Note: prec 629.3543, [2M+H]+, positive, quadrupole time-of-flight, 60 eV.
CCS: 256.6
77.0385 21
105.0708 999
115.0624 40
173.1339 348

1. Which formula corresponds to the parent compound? C17H22N4O2
2. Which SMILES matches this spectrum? C1(C(=O)NCc2n[nH]c(=O)[nH]2)(c2ccccc2C)CCCCC1
